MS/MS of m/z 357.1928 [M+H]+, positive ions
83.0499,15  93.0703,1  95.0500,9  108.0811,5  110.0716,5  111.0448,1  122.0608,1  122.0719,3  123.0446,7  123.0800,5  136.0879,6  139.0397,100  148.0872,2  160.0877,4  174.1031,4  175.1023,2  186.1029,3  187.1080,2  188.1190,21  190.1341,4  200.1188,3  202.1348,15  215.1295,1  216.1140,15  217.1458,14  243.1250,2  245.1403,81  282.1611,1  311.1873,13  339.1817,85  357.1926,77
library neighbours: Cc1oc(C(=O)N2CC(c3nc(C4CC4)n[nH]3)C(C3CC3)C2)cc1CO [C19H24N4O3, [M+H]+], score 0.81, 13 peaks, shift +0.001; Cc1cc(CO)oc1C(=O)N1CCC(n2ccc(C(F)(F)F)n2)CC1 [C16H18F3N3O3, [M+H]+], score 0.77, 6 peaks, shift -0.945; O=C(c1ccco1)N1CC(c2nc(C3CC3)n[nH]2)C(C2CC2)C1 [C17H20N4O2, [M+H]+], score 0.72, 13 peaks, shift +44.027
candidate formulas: C19H24N4O3 (+1.9 ppm), C9H22F6N8 (-4.6 ppm), C16H30F2O4S (+6.3 ppm), C16H28N4O3S (-7.5 ppm), C12H29FN6OS2 (+7.6 ppm); 50 CHNOPSFCl formulas within 10 ppm
formula: C19H24N4O3
neutral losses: H2O (water) to 339.1817
smiles: Cc1cc(CO)oc1C(=O)N1CC(c2nc(C3CC3)n[nH]2)C(C2CC2)C1
instrument: Bruker timsTOF Pro 2
collision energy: stepped 20/40/60 eV
ccs: 187.5
